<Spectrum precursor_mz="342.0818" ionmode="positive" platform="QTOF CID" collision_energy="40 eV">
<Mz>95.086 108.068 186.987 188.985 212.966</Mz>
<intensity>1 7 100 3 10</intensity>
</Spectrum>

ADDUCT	[M+H]+
FORMULA	C14H20BrN3O2
SMILES	Cc1nccc(NC(=O)NCC2(C)CCCCO2)c1Br
NAME	3-(3-bromo-2-methylpyridin-4-yl)-1-[(2-methyloxan-2-yl)methyl]urea
